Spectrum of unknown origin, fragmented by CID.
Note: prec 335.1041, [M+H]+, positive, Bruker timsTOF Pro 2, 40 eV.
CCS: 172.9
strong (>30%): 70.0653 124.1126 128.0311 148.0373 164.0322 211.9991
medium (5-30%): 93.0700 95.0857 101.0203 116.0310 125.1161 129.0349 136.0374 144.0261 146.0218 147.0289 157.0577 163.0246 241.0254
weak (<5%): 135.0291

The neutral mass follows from [M+H]+ as 335.1041 - 1.0073 = 334.0968 Da.
Formula: C14H17F3N2O2S, +1.6 ppm, RDBE 6 (one of 90 candidates at 10 ppm).
Taking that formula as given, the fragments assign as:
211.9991 C6H5F3NO2S+, loss of C8H13N
148.0373 C6H5F3N+, loss of C8H13NO2S
128.0311 C6H4F2N+, loss of C8H14FNO2S
124.1126 C8H14N+, loss of C6H4F3NO2S
70.0653 C4H8N+, loss of C10H10F3NO2S
Assign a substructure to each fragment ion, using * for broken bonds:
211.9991 *S(=O)(=O)c1ccc(C(F)(F)F)nc1
148.0373 *c1ccc(C(F)(F)F)nc1
124.1126 *N(C)CC1CC=CCC1
The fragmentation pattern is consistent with CN(CC1CC=CCC1)S(=O)(=O)c1ccc(C(F)(F)F)nc1, formula C14H17F3N2O2S.
